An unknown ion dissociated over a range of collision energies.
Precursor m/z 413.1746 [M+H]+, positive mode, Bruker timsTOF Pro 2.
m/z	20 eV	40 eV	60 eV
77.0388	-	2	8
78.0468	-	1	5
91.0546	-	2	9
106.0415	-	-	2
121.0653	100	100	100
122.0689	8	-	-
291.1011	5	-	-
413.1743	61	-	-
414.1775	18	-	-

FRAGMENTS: 121.0653 C8H9O+
FORMULA: C22H25ClN4O2
SMILES: COc1ccc(CN2CCCN(Cc3cc(=O)n4cc(Cl)ccc4n3)CC2)cc1
